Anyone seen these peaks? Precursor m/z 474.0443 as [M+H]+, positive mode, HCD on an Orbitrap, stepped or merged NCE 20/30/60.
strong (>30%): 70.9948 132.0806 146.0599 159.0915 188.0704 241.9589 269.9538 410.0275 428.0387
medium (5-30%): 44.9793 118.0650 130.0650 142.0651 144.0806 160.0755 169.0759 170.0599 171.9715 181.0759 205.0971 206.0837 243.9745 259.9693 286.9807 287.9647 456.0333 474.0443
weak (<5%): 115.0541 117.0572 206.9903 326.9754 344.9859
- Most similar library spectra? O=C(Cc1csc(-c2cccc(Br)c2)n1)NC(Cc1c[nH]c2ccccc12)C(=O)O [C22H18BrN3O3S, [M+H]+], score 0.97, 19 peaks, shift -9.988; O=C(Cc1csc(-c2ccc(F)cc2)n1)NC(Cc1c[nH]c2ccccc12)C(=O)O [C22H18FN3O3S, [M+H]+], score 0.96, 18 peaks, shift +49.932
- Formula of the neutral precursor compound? C22H17Cl2N3O3S
- Peak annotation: 428.0387 C21H16Cl2N3OS+; 410.0275 C21H14Cl2N3S+; 269.9538 C11H6Cl2NOS+; 241.9589 C10H6Cl2NS+; 188.0704 C11H10NO2+; 159.0915 C10H11N2+; 132.0806 C9H10N+; 130.0650 C9H8N+
- Which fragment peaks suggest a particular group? 159.0915 = tryptophan immonium, 130.0650 = indolylmethyl (quinolinium)
- Inferred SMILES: O=C(Cc1csc(-c2c(Cl)cccc2Cl)n1)NC(Cc1c[nH]c2ccccc12)C(=O)O
